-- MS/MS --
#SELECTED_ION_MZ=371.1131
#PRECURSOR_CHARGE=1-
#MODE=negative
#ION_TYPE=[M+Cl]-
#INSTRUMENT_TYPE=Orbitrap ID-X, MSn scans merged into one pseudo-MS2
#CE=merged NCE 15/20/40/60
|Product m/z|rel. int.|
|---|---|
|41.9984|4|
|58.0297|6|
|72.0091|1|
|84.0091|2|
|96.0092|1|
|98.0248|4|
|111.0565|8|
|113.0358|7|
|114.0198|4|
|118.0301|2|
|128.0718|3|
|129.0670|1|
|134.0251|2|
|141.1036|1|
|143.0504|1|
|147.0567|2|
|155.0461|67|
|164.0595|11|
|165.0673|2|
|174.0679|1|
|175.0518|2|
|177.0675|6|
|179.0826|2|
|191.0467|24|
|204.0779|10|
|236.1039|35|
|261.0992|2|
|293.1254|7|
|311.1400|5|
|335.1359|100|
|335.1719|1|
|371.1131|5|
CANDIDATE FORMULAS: C21H18F2N2 (-0.3 ppm), C15H20N4O5 (+1.0 ppm), C8H17F5N8O (-2.5 ppm); 26 CHNOPSFCl formulas within 5 ppm
FORMULA: C15H20N4O5
FRAGMENTS: 335.1359 C15H19N4O5-, 236.1039 C11H14N3O3-, 155.0461 C6H7N2O3-
SMILES: CNC(=O)c1ccc(OC)c(NC(=O)CNC(=O)CNC(C)=O)c1
